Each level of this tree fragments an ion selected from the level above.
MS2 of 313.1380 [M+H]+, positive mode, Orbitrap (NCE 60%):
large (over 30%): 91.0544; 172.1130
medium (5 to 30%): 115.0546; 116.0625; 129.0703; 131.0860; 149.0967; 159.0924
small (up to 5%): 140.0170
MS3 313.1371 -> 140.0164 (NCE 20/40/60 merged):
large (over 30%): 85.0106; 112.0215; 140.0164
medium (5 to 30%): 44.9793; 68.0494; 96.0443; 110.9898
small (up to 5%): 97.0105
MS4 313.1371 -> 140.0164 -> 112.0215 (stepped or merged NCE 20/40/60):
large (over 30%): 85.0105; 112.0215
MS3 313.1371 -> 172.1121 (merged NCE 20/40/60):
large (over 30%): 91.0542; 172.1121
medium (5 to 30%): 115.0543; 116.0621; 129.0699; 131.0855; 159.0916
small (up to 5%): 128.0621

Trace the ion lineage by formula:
C18H21N2OS+ -(C12H15N)-> C6H6NOS+ -(CO)-> C5H6NS+
C18H21N2OS+ -(C6H7NOS)-> C12H14N+
formula: C18H20N2OS
smiles: N(NC(=O)Cc1cccs1)=C(C)c1ccc2c(c1)CCCC2
